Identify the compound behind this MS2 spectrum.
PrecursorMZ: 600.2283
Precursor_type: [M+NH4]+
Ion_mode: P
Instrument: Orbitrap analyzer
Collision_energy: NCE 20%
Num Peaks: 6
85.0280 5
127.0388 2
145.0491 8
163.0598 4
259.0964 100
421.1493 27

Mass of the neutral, [M+NH4]+ basis: 600.2283 - 18.0338 = 582.1945 Da
Candidates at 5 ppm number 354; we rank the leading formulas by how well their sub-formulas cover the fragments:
C28H33ClF2N2O7 +0.1 ppm, 100%
C21H27FN10O9 -0.3 ppm, 100%
C27H34O14 -0.7 ppm, 100%
Tied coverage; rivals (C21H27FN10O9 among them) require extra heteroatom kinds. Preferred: C27H34O14, -0.7 ppm, RDBE 11.
Which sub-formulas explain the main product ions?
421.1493 C21H25O9+, loss of C6H13NO5
259.0964 C15H15O4+, loss of C12H23NO10
163.0598 C6H11O5+, loss of C21H27NO9
145.0491 C6H9O4+, loss of C21H29NO10
85.0280 C4H5O2+, loss of C23H33NO12
The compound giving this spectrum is Gnetifolin K, C27H34O14, SMILES COc1cc(C=Cc2cc(O)cc(OC3OC(CO)C(O)C(O)C3O)c2)ccc1OC1OC(CO)C(O)C(O)C1O.
What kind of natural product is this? Shikimates and Phenylpropanoids / Stilbenoids / Monomeric stilbenes
Producer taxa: Gnetum gnemon
